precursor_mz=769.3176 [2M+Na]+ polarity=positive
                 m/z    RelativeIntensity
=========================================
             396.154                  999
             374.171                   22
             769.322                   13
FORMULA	C19H23N3O5
INSTRUMENT	Bruker timsTOF Pro 2
COLLISION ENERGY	20 eV
CCS	272.5
